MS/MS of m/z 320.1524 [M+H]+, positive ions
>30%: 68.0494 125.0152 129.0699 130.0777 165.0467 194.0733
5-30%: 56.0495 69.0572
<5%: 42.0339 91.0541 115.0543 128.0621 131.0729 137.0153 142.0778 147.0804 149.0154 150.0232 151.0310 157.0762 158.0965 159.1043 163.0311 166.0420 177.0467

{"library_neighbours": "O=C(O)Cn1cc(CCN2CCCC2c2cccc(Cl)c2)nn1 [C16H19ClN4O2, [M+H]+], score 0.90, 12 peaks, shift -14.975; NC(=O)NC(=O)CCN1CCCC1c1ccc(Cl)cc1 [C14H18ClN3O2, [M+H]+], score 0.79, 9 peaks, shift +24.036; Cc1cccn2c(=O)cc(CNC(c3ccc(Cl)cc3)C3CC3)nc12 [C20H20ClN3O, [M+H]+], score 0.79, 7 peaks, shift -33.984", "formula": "C17H22ClN3O", "smiles": "CC(C)(C)c1nnc(CN2CCCC2c2ccccc2Cl)o1", "instrument": "Orbitrap ID-X", "collision_energy": "60% (normalized)"}
